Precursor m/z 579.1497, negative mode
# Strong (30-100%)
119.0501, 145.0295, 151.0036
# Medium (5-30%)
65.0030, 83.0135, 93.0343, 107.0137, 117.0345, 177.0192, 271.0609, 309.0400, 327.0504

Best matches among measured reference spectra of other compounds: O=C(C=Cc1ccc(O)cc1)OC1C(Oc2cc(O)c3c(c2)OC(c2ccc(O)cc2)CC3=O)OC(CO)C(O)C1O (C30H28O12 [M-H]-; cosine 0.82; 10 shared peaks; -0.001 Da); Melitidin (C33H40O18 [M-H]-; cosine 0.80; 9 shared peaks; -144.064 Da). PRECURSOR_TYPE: [M-H]-. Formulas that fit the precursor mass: C16H31ClF2N10O5S2 (-1.2 ppm), C30H28O12 (-1.9 ppm), C27H23ClF2N8O3 (+3.5 ppm); 411 CHNOPSFCl formulas within 5 ppm. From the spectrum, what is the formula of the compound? C30H28O12. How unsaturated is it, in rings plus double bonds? 17. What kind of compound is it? Phenylpropanoids and polyketides > Flavonoids > Flavonoid glycosides. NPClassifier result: Shikimates and Phenylpropanoids; Flavonoids; Flavanones. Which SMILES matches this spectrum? O=C(C=Cc1ccc(O)cc1)OC1C(O)C(CO)OC(Oc2cc(O)c3c(c2)OC(c2ccc(O)cc2)CC3=O)C1O. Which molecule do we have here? 7-[3-O-(4-Hydroxycinnamoyl)-beta-D-glucopyranosyloxy]-4',5-dihydroxyflavanone. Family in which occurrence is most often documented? Euphorbiaceae. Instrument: Orbitrap ID-X. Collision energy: 60% (normalized).
